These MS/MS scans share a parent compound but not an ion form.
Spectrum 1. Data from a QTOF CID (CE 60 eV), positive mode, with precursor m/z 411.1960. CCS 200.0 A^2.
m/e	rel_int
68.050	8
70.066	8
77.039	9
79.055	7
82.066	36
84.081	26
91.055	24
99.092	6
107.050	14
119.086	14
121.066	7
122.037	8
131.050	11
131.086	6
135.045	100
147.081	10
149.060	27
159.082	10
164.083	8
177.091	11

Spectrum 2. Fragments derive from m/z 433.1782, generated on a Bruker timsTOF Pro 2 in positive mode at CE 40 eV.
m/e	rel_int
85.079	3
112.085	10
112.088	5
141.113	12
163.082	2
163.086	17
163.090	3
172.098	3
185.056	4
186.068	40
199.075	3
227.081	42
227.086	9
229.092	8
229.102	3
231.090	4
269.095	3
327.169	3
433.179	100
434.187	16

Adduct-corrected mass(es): 410.1887 from 411.1960 as [M+H]+; 410.1890 from 433.1782 as [M+Na]+.
Give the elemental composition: C20H30N2O5S
Fragment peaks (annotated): from the [M+Na]+ precursor, 227.081 C13H11N2O2+; 186.068 C12H10O2+
Proposed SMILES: CCCS(=O)(=O)NC1CCN(C(=O)COc2cccc3c2OC(C)(C)C3)CC1
